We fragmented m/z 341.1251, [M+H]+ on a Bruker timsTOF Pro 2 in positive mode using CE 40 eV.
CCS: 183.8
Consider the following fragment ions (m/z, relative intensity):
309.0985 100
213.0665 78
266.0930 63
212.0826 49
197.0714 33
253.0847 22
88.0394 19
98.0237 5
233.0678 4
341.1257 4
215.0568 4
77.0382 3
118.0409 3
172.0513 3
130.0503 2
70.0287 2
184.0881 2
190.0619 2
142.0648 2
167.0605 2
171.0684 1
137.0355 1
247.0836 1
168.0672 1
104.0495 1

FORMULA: C17H16N4O4
SMILES: COC(=O)NCCc1nc(-c2ccc(Oc3ccccc3)nc2)no1
NAME: methyl N-{2-[3-(6-phenoxypyridin-3-yl)-1,2,4-oxadiazol-5-yl]ethyl}carbamate
